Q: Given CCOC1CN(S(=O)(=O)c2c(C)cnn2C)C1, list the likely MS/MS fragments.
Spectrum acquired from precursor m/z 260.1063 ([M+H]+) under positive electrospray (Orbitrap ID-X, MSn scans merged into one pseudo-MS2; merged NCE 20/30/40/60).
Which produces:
# m/z	Relative intensity
54.0338	540
55.0415	273
79.0210	577
111.0552	271
159.0223	568
260.1065	1000
